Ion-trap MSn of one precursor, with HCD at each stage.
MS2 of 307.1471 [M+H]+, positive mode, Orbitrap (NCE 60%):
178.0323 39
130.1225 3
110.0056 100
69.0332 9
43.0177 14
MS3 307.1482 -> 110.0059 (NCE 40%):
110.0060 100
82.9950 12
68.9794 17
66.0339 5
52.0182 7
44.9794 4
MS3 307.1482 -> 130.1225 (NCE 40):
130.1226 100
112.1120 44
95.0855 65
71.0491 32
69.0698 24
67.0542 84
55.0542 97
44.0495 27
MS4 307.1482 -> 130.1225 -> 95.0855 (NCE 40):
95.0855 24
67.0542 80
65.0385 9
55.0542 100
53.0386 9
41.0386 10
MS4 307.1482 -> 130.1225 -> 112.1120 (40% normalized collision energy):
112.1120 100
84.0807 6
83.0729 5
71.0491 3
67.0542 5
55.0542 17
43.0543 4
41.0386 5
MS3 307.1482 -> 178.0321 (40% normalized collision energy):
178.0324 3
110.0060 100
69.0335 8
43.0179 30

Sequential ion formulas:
C16H23N2O2S+ -(C9H7NOS)-> C7H16NO+ -(H5NO)-> C7H11+
C16H23N2O2S+ -(C9H7NOS)-> C7H16NO+ -(H2O)-> C7H14N+
C16H23N2O2S+ -(C7H15NO)-> C9H8NOS+
Q: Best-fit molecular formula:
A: C16H22N2O2S
Q: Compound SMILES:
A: Cc1oc(-c2cccs2)nc1CN1CCCC(CCO)C1
